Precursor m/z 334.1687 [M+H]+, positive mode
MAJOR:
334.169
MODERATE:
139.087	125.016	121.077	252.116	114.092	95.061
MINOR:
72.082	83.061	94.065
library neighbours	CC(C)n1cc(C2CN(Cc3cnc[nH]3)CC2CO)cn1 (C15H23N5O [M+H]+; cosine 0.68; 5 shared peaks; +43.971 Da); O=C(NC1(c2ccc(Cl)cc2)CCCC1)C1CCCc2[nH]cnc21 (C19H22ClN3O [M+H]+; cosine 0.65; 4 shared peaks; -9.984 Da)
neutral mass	333.1608
formula	C18H24ClN3O
fragments	252.116 C14H19ClNO+; 139.087 C7H11N2O+; 125.016 C7H6Cl+; 121.077 C7H9N2+; 114.092 C6H12NO+; 95.061 C5H7N2+; 72.082 C4H10N+
smiles	Cc1cnn(CC2CN(CCCc3ccc(Cl)cc3)CCO2)c1
instrument	Bruker timsTOF Pro 2
collision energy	20/40/60 eV combined
ccs	172.9
